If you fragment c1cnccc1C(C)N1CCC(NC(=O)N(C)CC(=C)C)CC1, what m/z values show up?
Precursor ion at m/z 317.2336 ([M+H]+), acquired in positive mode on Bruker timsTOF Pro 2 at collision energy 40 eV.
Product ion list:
msms = [(232.145,12,"C13H18N3O+"),(189.139,9,"C12H17N2+"),(153.103,11,"C8H13N2O+"),(127.087,11,"C6H11N2O+"),(112.076,21,"C6H10NO+"),(106.066,100,"C7H8N+"),(84.081,16,"C5H10N+"),(80.050,6,"C5H6N+")]
Collision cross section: 177.7
